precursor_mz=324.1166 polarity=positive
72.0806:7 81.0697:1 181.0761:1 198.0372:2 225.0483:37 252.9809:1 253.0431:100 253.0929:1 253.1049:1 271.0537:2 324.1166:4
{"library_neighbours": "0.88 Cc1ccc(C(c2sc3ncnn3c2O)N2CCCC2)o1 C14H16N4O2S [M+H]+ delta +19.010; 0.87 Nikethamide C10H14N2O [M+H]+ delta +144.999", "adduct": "[M+H]+", "candidate_formulas": "C18H17N3OS (+0.3 ppm), C13H20F2NO4P (-1.5 ppm), C17H19ClFNO2 (+1.5 ppm), C15H15F6N (-4.8 ppm); 25 CHNOPSFCl formulas within 5 ppm", "formula": "C18H17N3OS", "smiles": "Nc1c(C(=O)N2CCCC2)sc2nc(-c3ccccc3)ccc12", "instrument": "Orbitrap ID-X", "collision_energy": "NCE 45"}
